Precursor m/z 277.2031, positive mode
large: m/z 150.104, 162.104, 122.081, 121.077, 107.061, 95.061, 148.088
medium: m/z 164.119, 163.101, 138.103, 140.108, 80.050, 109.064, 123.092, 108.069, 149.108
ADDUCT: [M+H]+
NEUTRAL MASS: 276.1950
CANDIDATE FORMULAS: C12H25FN4O2 (-1.2 ppm), C15H24N4O (+2.9 ppm), C13H29N2O2P (-3.0 ppm), C8H21FN10 (+8.5 ppm), C12H28N4OS (-9.3 ppm); 8 CHNOPSFCl formulas within 10 ppm
FORMULA: C15H24N4O
RDBE: 6
SMILES: CCC1C(=O)N(CC)CCN1c1ccnc(C(C)C)n1
NAME: 1,3-diethyl-4-[2-(propan-2-yl)pyrimidin-4-yl]piperazin-2-one
INSTRUMENT: Bruker timsTOF Pro 2
COLLISION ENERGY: 60 eV
CCS: 169.8
